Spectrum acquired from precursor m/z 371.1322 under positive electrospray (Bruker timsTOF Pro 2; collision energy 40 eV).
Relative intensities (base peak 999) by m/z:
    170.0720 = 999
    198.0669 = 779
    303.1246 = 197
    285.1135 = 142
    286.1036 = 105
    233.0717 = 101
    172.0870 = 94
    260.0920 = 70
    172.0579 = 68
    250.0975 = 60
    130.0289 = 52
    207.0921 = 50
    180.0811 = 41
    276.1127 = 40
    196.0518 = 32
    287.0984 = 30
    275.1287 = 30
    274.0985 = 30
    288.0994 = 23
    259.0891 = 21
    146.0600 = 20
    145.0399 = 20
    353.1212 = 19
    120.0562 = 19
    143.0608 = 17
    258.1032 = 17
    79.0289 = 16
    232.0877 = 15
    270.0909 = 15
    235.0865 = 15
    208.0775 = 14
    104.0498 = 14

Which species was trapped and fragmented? [M+H]+. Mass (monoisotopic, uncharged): 370.1241. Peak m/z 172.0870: C10H10N3+. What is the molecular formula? C19H16F2N4O2. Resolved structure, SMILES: Cc1ccc(NC(=O)c2cccc(Nc3ncccn3)c2)cc1OC(F)F.
